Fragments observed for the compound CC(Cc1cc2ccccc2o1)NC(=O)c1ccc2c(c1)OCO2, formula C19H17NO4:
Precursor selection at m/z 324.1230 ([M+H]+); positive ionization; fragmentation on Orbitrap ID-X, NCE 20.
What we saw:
123.0440 4
131.0854 2
149.0233 100
159.0804 77
166.0499 80
192.0656 23
324.1232 5
